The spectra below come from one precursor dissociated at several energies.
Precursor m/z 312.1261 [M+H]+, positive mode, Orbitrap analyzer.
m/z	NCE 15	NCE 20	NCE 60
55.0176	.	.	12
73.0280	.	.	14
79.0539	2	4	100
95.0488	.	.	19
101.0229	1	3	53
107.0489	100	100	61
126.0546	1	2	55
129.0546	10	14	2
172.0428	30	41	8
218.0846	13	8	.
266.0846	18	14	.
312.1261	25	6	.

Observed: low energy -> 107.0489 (C7H7O+) base peak; high energy -> 79.0539 (C6H7+) base peak.
fragments: 266.0846 C13H16NO3S+, 218.0846 C9H16NO3S+, 172.0428 C7H10NO2S+, 129.0546 C6H9O3+, 126.0546 C6H8NO2+, 107.0489 C7H7O+, 101.0229 C4H5O3+, 95.0488 C6H7O+
formula: C15H21NO4S
smiles: CCOC(=O)CCC(=O)N1CCSC(c2ccco2)CC1
